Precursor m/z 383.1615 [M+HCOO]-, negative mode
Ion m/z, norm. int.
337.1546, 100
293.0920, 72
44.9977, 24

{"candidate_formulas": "C20H22N2O3 (+0.8 ppm), C17H26ClF3O (+2.6 ppm), C17H23FN2O4 (-2.6 ppm); 23 CHNOPSFCl formulas within 5 ppm", "formula": "C20H22N2O3", "precursor_ion": "C21H23N2O5-", "fragments": "337.1546 C20H21N2O3-; 293.0920 C17H13N2O3-", "groups": "amide, benzene ring", "smiles": "CC(=O)N1CCc2ccc(NC(=O)c3ccc(OC(C)C)cc3)cc21", "instrument": "Orbitrap ID-X", "collision_energy": "NCE 15/20/60 merged"}
